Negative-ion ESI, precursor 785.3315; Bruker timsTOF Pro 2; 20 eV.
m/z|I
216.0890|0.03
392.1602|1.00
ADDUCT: [2M-H]-
NEUTRAL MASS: 393.1689
FORMULA: C22H23N3O4
